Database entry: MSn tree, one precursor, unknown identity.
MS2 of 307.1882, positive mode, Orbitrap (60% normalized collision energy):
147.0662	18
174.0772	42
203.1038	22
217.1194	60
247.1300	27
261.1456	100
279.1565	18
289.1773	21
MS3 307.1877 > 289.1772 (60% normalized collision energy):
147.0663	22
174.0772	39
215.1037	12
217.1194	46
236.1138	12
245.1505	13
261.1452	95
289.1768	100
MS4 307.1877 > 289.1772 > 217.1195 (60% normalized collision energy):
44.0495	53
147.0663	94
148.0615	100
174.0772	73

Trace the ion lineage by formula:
C14H23N6O2+ -(H2O)-> C14H21N6O+ -(C4H8O)-> C10H13N6+
1. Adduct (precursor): [M+H]+
2. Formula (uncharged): C14H22N6O2
3. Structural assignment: CCN(CCO)c1nc(N2CCOCC2)c2cnn(C)c2n1
